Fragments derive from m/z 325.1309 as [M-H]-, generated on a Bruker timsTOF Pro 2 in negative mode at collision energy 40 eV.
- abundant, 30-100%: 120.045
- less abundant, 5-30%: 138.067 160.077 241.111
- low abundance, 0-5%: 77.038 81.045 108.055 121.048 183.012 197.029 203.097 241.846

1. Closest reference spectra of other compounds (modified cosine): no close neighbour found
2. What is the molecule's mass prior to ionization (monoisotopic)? 326.1379
3. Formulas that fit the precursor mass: C17H18N4O3 (+0.9 ppm), C11H24Cl2N6O (-2.1 ppm), C14H19FN4O4 (-2.6 ppm), C15H23N2O4P (-4.2 ppm), C9H19FN6O6 (+9.7 ppm); 47 CHNOPSFCl formulas within 10 ppm
4. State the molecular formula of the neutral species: C17H18N4O3
5. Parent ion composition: C17H17N4O3-
6. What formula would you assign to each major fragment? 241.111 C13H13N4O-; 120.045 C7H6NO-; 108.055 C5H6N3-
7. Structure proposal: O=C(O)c1cccc(C(=O)NCc2nnc(C3CC3)n2C2CC2)c1
